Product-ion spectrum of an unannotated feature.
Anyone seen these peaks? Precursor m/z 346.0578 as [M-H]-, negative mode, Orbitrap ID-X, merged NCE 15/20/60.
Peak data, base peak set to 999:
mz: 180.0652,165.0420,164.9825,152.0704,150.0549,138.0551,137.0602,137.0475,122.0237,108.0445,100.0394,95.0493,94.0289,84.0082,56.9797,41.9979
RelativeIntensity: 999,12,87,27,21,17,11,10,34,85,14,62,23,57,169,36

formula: C17H17NO3S2
rdbe: 10
smiles: Cc1cc(C(=O)NCC(O)c2ccc(-c3cccs3)s2)c(C)o1
name: N-(2-{[2,2'-bithiophene]-5-yl}-2-hydroxyethyl)-2,5-dimethylfuran-3-carboxamide
